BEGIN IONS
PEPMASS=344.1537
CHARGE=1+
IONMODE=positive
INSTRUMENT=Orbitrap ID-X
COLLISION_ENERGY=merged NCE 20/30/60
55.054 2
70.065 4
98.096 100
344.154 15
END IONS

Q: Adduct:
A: [M+H]+
Q: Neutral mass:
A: 343.1467
Q: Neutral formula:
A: C17H21N5OS
Q: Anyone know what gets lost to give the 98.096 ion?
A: C11H10N4OS
Q: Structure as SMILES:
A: CCOc1ccc(-c2nn3c(CN4CCCCC4)nnc3s2)cc1
